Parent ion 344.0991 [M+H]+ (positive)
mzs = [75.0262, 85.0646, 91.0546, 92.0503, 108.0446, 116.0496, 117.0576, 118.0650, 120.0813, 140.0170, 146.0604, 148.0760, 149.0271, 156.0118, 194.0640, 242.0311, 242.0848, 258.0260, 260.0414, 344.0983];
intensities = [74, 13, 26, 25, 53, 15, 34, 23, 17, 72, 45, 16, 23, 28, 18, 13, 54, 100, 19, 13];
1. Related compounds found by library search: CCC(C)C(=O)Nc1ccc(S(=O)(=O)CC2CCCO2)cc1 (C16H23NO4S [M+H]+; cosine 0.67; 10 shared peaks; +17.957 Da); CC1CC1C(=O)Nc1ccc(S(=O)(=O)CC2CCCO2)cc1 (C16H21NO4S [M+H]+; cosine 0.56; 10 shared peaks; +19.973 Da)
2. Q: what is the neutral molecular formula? C15H21NO4S2
3. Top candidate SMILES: C1CCC(CS(=O)(=O)c2ccc(NC(=O)C(C)SC)cc2)O1
4. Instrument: Bruker timsTOF Pro 2
5. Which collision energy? 20/40/60 eV combined
6. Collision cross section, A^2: 184.5
